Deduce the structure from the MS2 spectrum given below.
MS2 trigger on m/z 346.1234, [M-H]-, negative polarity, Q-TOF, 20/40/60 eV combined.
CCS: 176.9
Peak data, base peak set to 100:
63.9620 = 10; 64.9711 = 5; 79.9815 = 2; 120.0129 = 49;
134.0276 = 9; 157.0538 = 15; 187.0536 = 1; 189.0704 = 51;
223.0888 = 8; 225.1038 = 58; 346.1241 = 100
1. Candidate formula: C17H21N3O3S
2. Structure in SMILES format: O=c1[nH]c2ccccc2cc1CN1CCC(S(=O)(=O)NC2CC2)C1
3. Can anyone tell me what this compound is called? N-cyclopropyl-1-[(2-oxo-1,2-dihydroquinolin-3-yl)methyl]pyrrolidine-3-sulfonamide
